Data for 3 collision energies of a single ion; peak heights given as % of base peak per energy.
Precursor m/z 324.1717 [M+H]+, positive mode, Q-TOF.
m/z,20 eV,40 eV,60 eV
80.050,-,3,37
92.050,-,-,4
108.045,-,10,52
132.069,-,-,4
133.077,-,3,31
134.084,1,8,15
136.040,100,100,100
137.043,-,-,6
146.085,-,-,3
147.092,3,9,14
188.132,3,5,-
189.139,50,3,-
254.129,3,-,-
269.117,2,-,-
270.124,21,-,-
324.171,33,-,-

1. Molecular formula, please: C19H21N3O2
2. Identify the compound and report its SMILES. C(=O)(c1ccc(C)[nH]c1=O)N1CCN(CC2CC2)c2ccccc21
